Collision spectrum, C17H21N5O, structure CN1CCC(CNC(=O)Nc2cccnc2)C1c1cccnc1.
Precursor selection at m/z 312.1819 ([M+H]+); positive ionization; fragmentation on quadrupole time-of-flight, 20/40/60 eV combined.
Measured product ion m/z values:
312.182(6) <C17H22N5O+>,
192.150(55) <C11H18N3+>,
175.124(4) <C11H15N2+>,
163.124(8) <C10H15N2+>,
161.108(4) <C10H13N2+>,
132.082(4) <C9H10N+>,
121.041(100) <C6H5N2O+>,
120.082(11) <C8H10N+>
CCS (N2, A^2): 176.7
